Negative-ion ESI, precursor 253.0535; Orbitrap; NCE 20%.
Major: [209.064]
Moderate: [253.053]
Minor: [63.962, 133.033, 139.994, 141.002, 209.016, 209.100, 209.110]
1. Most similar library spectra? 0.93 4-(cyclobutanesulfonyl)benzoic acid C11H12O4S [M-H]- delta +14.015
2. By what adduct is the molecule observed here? [M-H]-
3. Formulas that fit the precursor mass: C15H11ClN2 (-1.2 ppm), C7H15ClN4O2S (+1.4 ppm), C12H14O4S (-2.0 ppm), C10H8F2N4O2 (-3.0 ppm), C11H12FN2O2P (-5.0 ppm); 11 CHNOPSFCl formulas within 5 ppm
4. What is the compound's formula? C12H14O4S
5. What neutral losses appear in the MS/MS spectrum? CO2 (carbon dioxide) to 209.064
6. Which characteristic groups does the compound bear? carboxylic acid; sulfone; benzene ring
7. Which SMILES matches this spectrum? O=C(O)c1ccc(S(=O)(=O)C2CCCC2)cc1
